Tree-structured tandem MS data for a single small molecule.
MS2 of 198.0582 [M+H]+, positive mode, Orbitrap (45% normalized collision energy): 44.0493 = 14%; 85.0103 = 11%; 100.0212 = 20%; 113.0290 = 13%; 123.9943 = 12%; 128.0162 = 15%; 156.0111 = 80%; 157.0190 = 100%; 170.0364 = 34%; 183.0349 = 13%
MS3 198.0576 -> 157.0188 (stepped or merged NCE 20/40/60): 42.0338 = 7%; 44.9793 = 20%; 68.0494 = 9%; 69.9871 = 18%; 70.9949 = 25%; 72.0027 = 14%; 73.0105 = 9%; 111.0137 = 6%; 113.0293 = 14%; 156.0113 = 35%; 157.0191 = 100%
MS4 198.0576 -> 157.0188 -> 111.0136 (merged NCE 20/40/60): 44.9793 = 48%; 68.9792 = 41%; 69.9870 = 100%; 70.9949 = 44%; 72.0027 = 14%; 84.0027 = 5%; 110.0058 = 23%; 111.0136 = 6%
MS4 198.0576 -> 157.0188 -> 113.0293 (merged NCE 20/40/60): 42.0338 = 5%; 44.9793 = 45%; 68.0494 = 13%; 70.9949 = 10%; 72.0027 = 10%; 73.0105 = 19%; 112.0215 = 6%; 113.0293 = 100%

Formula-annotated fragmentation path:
C9H12NO2S+ -(C3H5)-> C6H7NO2S+ -(CH2O2)-> C5H5NS+
C9H12NO2S+ -(C3H5)-> C6H7NO2S+ -(CO2)-> C5H7NS+
1. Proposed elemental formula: C9H11NO2S
2. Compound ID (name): 2-(cyclopropylmethyl)-4-methyl-1,3-thiazole-5-carboxylic acid
3. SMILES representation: Cc1nc(CC2CC2)sc1C(=O)O
